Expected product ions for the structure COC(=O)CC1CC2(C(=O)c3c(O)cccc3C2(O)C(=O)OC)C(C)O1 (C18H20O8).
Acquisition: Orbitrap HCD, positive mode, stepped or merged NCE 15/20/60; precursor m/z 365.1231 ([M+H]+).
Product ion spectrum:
**+++, over 30%** 303.0870 [C16H15O6+],271.0605 [C15H11O5+],243.0655 [C14H11O4+],183.0443 [C12H7O2+]
**++, 5 to 30%** 289.0712 [C15H13O6+],227.0706 [C14H11O3+],215.0707 [C13H11O3+],211.0394 [C13H7O3+],200.0471 [C12H8O3+],187.0393 [C11H7O3+],159.0441 [C10H7O2+],155.0491 [C11H7O+]
